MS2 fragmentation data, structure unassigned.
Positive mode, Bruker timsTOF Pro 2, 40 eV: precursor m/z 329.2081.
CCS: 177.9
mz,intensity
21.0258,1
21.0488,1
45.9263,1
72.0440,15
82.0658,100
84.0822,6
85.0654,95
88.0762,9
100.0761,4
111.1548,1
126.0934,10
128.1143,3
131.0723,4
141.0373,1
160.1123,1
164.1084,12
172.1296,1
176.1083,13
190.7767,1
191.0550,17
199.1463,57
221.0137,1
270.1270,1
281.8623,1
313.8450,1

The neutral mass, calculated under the [M+H]+ assumption, is 329.2081 - 1.0073 = 328.2008 Da.
25 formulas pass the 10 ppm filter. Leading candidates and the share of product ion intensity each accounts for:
C17H24N6O -1.0 ppm, 88%
C12H24F4N6 +2.9 ppm, 81%
C14H25FN6O2 -4.5 ppm, 88%
Result: C17H24N6O (-1.0 ppm, RDBE 9). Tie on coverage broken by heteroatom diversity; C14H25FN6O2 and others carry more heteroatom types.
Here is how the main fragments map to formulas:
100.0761 C5H10NO+, loss of C12H15N5
84.0822 C5H10N+, loss of C12H15N5O; tetrahydropyridinium (piperidine type)
82.0658 C5H8N+, loss of C12H17N5O
72.0440 C3H6NO+, loss of C14H19N5
Interpreted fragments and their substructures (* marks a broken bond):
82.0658 *C1CCN(*)CC1
Compound: CN(C)C1CCN(C(=O)Nc2cnn(Cc3ccccn3)c2)CC1; Formula: C17H24N6O
